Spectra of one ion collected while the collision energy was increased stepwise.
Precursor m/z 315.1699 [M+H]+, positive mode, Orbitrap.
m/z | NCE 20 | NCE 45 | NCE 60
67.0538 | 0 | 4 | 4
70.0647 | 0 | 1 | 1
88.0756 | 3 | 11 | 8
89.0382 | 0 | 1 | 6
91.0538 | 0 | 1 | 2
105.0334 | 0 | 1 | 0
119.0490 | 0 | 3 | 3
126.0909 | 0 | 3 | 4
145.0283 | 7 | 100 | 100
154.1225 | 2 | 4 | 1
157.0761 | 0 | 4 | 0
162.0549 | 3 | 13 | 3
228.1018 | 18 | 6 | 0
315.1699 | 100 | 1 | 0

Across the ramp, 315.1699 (C18H23N2O3+) is the base peak at the low end and 145.0283 (C9H5O2+) at the high end.
Fragments	228.1018 C14H14NO2+, 162.0549 C9H8NO2+, 145.0283 C9H5O2+, 88.0756 C4H10NO+
Formula	C18H22N2O3
Smiles	C(NC(=O)c1cc2ccccc2o1)C1(N2CCOCC2)CCC1
